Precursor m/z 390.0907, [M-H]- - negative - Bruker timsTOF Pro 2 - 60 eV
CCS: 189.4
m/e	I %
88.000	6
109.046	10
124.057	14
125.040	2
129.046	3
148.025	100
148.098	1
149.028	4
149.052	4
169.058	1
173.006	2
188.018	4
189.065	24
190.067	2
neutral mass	391.0978
precursor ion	C16H16F4N3O2S-
formula	C16H17F4N3O2S
groups	sulfonamide, benzene ring, imidazole, trifluoromethyl, aryl fluoride
smiles	Cc1cc(F)cc(S(=O)(=O)NCC2CCc3nc(C(F)(F)F)cn3C2)c1
